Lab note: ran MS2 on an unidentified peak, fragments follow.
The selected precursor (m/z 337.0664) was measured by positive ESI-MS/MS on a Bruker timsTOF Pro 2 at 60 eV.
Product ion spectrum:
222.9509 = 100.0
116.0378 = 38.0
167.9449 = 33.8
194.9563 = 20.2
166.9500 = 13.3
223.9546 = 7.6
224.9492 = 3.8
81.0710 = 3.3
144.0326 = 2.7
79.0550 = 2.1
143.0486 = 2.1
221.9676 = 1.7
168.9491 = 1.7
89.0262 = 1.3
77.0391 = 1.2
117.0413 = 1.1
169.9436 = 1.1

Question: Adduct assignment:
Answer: [M+H]+
Question: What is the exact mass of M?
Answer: 336.0586
Question: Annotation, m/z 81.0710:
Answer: C6H9+
Question: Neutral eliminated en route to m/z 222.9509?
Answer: C6H14N2
Question: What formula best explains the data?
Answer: C14H17BrN4O
Question: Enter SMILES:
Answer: NCC1CCCC1NC(=O)c1n[nH]c2ccc(Br)cc12
